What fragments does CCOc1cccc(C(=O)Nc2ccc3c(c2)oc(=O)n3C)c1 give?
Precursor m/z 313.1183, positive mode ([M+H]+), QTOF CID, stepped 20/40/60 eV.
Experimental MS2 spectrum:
MINOR [up to 5%]: 123.081 / 103.055 / 92.050 / 92.026 / 65.038
INTERMEDIATE [5 to 30%]: 191.046 / 163.051 / 121.029 / 95.049 / 93.033 / 91.054 / 77.038
DOMINANT [over 30%]: 313.119 / 149.060 / 121.065
